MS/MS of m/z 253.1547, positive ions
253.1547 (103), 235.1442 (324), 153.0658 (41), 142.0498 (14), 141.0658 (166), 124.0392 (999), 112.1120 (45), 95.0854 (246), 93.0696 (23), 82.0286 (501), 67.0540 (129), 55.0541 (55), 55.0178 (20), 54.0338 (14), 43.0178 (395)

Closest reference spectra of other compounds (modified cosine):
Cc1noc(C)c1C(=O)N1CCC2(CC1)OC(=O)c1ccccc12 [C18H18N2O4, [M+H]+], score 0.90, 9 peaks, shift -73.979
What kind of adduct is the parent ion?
[M+H]+
Based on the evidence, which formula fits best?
C13H20N2O3
Determine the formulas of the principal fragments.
235.1442 C13H19N2O2+, 124.0392 C6H6NO2+, 95.0854 C7H11+, 82.0286 C4H4NO+, 43.0178 C2H3O+
Index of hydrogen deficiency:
5
Which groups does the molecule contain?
amide; alcohol
Annotation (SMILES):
Cc1noc(C)c1C(=O)NCC1(CO)CCCC1
MS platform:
Orbitrap ID-X, MSn scans merged into one pseudo-MS2
CE:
NCE 20/30/40/60 merged
